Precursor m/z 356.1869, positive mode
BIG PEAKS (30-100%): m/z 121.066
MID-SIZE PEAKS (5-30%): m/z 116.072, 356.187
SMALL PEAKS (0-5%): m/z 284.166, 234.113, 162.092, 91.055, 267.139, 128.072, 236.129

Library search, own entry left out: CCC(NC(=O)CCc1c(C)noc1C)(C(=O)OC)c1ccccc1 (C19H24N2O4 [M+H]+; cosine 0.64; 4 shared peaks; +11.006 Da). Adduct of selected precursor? [M+H]+. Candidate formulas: C11H23F6N5O (-3.0 ppm), C21H25NO4 (+3.6 ppm), C16H25F4NO3 (+7.2 ppm), C22H26FNS (+7.4 ppm), C11H27Cl2N9 (+8.4 ppm); 43 CHNOPSFCl formulas within 10 ppm. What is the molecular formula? C21H25NO4. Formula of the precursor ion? C21H26NO4+. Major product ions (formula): 284.166 C18H22NO2+; 121.066 C8H9O+; 116.072 C5H10NO2+. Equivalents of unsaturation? 10. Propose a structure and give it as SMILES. C(C)(OCc1cccc(OC)c1)C(=O)N1CCOc2ccc(C)cc2C1. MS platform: Bruker timsTOF Pro 2. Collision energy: 20 eV. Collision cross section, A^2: 177.8.
